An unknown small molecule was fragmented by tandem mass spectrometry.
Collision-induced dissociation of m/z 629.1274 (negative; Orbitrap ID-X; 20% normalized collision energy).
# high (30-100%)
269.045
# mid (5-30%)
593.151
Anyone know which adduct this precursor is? [M+Cl]-. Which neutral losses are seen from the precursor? ClH (hydrogen chloride) to 593.151. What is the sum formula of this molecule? C27H30O15. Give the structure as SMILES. O=c1cc(-c2ccccc2)oc2cc(OC3OC(COC4OC(CO)C(O)C(O)C4O)C(O)C(O)C3O)c(O)c(O)c12. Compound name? Oroxin B.
